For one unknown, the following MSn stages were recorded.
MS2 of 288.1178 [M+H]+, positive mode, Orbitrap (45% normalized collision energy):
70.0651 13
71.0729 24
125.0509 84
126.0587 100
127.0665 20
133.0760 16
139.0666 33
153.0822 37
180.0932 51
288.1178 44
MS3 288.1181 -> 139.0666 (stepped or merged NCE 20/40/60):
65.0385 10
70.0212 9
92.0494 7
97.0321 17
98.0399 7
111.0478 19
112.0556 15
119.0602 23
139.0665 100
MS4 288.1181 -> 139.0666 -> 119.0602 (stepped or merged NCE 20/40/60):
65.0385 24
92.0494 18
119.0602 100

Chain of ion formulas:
C12H19FN3O2S+ -(C5H11NO2S)-> C7H8FN2+ -(FH)-> C7H7N2+
Question: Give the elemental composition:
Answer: C12H18FN3O2S
Question: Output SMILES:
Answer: CCS(=O)(=O)N1CCN(c2ccncc2F)C(C)C1
